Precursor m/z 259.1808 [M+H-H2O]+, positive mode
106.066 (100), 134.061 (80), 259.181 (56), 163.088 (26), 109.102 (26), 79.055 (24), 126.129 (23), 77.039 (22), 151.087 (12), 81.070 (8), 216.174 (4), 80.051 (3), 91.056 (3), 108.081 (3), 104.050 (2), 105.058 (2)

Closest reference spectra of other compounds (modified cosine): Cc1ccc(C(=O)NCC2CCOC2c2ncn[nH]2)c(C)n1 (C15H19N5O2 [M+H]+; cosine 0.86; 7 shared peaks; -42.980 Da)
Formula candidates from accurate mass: C16H24N2O2 (+1.1 ppm), C13H25FN2O3 (-3.0 ppm), C11H25ClN6 (+4.2 ppm), C14H29O3P (-4.9 ppm), C9H21FN8O (+6.7 ppm); 8 CHNOPSFCl formulas within 10 ppm
Molecular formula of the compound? C16H24N2O2
What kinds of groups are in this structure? amide, alcohol
Structure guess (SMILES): CC1CCC(O)(CNC(=O)c2[nH]ccc2C2CC2)CC1
Which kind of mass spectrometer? Bruker timsTOF Pro 2
Collision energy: 20/40/60 eV combined
CCS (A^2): 166.0
